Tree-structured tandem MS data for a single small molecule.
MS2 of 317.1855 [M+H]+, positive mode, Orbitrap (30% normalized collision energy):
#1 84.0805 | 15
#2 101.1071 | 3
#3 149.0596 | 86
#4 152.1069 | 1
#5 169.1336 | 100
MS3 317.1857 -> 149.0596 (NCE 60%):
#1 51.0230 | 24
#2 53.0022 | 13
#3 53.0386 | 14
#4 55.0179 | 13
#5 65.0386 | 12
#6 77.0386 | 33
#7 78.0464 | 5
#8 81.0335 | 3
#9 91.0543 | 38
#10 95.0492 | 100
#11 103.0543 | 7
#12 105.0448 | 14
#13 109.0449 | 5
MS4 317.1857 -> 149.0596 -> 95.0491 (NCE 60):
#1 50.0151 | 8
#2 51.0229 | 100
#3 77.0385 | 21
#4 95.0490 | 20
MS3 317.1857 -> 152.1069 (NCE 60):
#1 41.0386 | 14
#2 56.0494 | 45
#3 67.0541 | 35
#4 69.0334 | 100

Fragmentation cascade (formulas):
C18H25N2O3+ -(C9H16N2O)-> C9H9O2+ -(C3H2O)-> C6H7O+
C18H25N2O3+ -(C9H11NO2)-> C9H14NO+
formula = C18H24N2O3
smiles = CCc1ccc(O)c(C(=O)N2CCC(NC(=O)C3CC3)CC2)c1
name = N-[1-(5-ethyl-2-hydroxybenzoyl)piperidin-4-yl]cyclopropanecarboxamide
